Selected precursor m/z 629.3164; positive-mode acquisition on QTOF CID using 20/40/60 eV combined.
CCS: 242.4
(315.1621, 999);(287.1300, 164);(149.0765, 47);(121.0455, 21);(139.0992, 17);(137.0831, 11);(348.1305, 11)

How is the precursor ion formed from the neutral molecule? [2M+H]+. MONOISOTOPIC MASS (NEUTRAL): 314.1543. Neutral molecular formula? C17H19FN4O. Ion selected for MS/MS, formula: C34H39F2N8O2+. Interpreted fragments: 315.1621 C17H20FN4O+; 287.1300 C15H16FN4O+; 149.0765 C10H10F+. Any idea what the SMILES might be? n1nc2n(c1C)CCN(C(=O)C1(c3ccc(F)cc3)CCC1)C2.
